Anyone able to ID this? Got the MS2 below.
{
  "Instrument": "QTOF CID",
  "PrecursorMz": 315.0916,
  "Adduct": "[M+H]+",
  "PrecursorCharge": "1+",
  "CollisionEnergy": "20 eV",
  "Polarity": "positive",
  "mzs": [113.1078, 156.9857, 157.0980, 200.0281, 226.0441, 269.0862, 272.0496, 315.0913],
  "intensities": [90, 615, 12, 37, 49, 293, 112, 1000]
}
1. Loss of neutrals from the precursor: CH2O2 (formic acid (or H2O + CO)) to 269.0862
2. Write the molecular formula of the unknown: C14H16ClFN2O3
3. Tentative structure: CC(C(=O)O)N1CCN(C(=O)c2ccc(F)cc2Cl)CC1
